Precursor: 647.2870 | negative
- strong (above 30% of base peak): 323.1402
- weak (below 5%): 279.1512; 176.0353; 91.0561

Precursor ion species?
[2M-H]-
Neutral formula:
C19H20N2O3
What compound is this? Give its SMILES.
O=C(NCc1cccc(C(=O)O)c1)NCC1CC1c1ccccc1
MS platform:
Bruker timsTOF Pro 2
CE:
40 eV
CCS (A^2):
245.8
